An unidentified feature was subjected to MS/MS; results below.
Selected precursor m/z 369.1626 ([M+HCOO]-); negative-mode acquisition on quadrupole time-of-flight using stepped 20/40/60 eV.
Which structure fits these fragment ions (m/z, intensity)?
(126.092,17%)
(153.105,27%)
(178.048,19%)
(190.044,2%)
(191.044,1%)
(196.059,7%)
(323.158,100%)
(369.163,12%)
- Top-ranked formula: C17H22F2N2O2
- Which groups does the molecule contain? amide, alcohol, tertiary amine, benzene ring, pyrrolidine, aryl fluoride
- 2D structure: O=C(CN1CC(O)CC1c1ccc(F)c(F)c1)NCC1CCC1
